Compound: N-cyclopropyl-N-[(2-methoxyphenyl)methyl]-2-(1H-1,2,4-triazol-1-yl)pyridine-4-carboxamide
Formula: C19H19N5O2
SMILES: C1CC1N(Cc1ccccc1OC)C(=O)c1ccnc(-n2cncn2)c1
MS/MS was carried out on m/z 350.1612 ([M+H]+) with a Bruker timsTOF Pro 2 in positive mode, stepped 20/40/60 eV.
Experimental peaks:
strong (>30%): 350.1630
medium (5-30%): 91.0552 119.0489 121.0656 146.0618 187.0624 323.1513
weak (<5%): 93.0709 133.0646 147.0753
